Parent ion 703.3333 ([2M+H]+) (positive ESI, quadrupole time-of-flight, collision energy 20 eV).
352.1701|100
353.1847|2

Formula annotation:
C17H25N3O3S
